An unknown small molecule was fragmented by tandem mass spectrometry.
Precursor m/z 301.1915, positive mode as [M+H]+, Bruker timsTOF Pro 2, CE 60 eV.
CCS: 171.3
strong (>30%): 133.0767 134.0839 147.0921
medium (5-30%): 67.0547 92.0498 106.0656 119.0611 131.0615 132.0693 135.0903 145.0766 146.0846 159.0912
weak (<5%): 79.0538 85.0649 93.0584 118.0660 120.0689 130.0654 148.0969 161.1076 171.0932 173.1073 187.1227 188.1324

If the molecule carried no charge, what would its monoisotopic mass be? 300.1838. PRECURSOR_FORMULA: C18H25N2O2+. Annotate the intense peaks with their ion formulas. 147.0921 C9H11N2+; 133.0767 C8H9N2+; 132.0693 C8H8N2+. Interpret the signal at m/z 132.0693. C8H8N2+. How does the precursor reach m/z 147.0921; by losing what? C9H14O2. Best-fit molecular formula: C18H24N2O2. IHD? 8. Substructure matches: amide, aniline nitrogen, benzene ring. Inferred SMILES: O=C(C1CCOCC1)N1CCN(CC2CC2)c2ccccc21.
